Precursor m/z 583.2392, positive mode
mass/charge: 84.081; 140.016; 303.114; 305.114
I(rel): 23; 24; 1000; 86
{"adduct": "[2M+Na]+", "neutral_mass": "280.1245", "formula": "C14H20N2O2S", "fragments": "303.114 C14H20N2NaO2S+", "groups": "amide; thioether; benzene ring", "name": "2-({[(3,4-dimethylphenyl)carbamoyl]methyl}sulfanyl)-N,N-dimethylacetamide", "smiles": "Cc1ccc(NC(=O)CSCC(=O)N(C)C)cc1C", "instrument": "Bruker timsTOF Pro 2", "collision_energy": "60 eV", "ccs": "236.0"}
